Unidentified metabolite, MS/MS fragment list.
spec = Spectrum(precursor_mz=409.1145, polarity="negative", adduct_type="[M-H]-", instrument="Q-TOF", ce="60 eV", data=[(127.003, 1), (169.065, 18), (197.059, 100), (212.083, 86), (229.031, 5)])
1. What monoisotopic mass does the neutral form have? 410.1213
2. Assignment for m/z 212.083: C12H10N3O-
3. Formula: C21H19FN4O2S
4. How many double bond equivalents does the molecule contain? 14
5. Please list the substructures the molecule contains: amide, methoxy, thioether, benzene ring, pyridine, aryl fluoride
6. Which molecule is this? N-(2-fluorophenyl)-2-({8-methoxy-5-methyl-[1,2,4]triazolo[4,3-a]quinolin-1-yl}sulfanyl)propanamide
7. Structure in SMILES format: COc1ccc2c(C)cc3nnc(SC(C)C(=O)Nc4ccccc4F)n3c2c1
